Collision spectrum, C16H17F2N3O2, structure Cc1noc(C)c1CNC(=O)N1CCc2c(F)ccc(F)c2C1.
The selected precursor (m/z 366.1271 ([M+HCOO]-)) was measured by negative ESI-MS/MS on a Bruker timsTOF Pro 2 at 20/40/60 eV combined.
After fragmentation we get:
ProductMz	Abundance	Annotation
320.1215	999	C16H16F2N3O2-
211.0687	187	C10H9F2N2O-
148.0558	36	C9H7FN-
123.0561	44	C6H7N2O-
113.0196	34	C6H3F2-
Collision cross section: 184.2
